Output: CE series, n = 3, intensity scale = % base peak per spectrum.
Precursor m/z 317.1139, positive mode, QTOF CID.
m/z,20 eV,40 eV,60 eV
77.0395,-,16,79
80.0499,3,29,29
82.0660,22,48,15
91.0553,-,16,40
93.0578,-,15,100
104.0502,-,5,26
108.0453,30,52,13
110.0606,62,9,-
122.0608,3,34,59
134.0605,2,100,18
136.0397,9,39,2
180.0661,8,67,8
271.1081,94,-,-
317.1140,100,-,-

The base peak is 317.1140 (C16H17N2O5+) when the collision energy is low and 93.0578 (C6H7N+) when it is high.
1. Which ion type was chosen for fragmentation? [M+H]+
2. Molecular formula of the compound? C16H16N2O5
3. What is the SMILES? c1(OCC(=O)O)ccc(NC(=O)c2cc(C3CC3)no2)c(C)c1
